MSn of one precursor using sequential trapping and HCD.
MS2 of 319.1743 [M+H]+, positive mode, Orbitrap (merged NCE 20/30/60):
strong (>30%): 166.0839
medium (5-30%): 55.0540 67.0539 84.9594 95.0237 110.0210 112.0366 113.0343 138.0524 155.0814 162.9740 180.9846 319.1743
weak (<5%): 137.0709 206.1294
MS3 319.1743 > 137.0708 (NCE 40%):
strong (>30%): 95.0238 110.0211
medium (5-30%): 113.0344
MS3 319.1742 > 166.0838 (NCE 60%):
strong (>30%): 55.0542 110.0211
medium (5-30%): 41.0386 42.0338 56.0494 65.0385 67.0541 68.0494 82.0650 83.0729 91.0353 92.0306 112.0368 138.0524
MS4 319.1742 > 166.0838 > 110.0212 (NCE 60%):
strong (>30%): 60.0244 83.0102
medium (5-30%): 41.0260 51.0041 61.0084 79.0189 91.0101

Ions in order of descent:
C14H22F3N4O+ -(C7H13F3N2)-> C7H9N2O+
C14H22F3N4O+ -(C7H11N3O)-> C7H11F3N+ -(C4H8)-> C3H3F3N+
formula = C14H21F3N4O
smiles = CC(C)n1ccc(C(=O)NC2CCCN(CC(F)(F)F)C2)n1
